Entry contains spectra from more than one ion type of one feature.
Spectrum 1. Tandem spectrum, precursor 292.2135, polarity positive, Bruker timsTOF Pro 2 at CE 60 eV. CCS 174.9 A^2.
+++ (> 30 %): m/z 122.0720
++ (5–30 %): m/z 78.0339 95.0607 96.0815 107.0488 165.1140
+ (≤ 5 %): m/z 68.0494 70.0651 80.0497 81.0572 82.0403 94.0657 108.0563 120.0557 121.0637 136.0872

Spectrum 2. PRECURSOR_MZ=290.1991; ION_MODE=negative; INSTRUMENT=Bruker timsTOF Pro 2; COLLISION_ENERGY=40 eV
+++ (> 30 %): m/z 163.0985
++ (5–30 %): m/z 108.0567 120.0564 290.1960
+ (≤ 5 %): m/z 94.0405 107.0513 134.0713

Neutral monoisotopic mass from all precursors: 291.2062 from 292.2135 as [M+H]+, 291.2064 from 290.1991 as [M-H]-.
- Which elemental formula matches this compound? C15H25N5O
- Note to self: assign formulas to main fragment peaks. from the [M-H]- precursor, 163.0985 C8H11N4-, 120.0564 C6H6N3-, 108.0567 C5H6N3-, 94.0405 C4H4N3-
- Please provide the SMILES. C1CN(CC(=O)N2CCCCC2C)CCC1c1nnc[nH]1
- Compound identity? 1-(2-methylpiperidin-1-yl)-2-[4-(4H-1,2,4-triazol-3-yl)piperidin-1-yl]ethan-1-one
